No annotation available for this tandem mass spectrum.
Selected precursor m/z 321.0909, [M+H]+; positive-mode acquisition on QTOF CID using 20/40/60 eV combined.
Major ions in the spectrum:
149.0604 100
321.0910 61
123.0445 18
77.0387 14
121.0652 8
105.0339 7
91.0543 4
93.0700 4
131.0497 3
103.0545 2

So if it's [M+H]+, the molecule itself is 321.0909 - 1.0073 = 320.0836 Da.
Accurate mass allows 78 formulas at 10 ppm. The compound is C15H16N2O4S (+1.7 ppm, 9 rings plus double bonds).
Reading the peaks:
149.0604 C9H9O2+, loss of C6H8N2O2S
131.0497 C9H7O+, loss of C6H10N2O3S
123.0445 C7H7O2+, loss of C8H10N2O2S
121.0652 C8H9O+, loss of C7H8N2O3S
105.0339 C7H5O+, loss of C8H12N2O3S
93.0700 C7H9+, loss of C8H8N2O4S
91.0543 C7H7+, loss of C8H10N2O4S; benzyl/tropylium
77.0387 C6H5+, loss of C9H12N2O4S; phenyl
Which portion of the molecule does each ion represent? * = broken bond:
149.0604 *Cc1ccc2c(c1)OCCO2
Output: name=N-[(2,3-dihydro-1,4-benzodioxin-6-yl)methyl]-6-methanesulfonylpyridin-3-amine; formula=C15H16N2O4S; smiles=CS(=O)(=O)c1ccc(NCc2ccc3c(c2)OCCO3)cn1
